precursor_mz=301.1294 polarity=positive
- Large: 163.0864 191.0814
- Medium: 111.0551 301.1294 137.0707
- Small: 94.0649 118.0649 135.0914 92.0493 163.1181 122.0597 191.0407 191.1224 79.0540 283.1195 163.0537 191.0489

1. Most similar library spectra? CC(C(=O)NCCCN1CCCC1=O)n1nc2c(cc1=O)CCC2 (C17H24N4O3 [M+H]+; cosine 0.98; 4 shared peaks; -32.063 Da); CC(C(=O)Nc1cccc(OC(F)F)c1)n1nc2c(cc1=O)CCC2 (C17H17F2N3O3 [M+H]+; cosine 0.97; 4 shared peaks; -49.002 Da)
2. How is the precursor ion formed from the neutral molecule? [M+H]+
3. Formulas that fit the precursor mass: C11H21FO8 (+0.3 ppm), C15H16N4O3 (-0.4 ppm), C7H18ClFN8O2 (-1.3 ppm), C12H20ClF3N2O (+1.7 ppm), C12H25FO3S2 (-2.6 ppm); 19 CHNOPSFCl formulas within 5 ppm
4. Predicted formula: C15H16N4O3
5. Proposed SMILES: CC(C(=O)Nc1ncccc1O)n1nc2c(cc1=O)CCC2
6. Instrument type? Orbitrap ID-X
7. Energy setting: stepped or merged NCE 15/20/60
